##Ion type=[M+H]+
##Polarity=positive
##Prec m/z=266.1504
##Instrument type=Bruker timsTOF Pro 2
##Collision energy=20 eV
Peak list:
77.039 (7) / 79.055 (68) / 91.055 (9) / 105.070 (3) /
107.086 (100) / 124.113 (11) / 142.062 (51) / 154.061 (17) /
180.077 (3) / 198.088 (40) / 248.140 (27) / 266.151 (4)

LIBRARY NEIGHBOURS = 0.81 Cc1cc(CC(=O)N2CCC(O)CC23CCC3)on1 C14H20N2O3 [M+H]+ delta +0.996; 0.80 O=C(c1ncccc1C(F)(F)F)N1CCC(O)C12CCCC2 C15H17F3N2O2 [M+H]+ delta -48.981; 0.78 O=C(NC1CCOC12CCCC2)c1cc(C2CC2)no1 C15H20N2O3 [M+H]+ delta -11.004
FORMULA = C13H19N3O3
FRAGMENTS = 142.062 C5H8N3O2+, 107.086 C8H11+, 79.055 C6H7+
SMILES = Cc1nonc1CC(=O)N1CCC(O)CC12CCC2
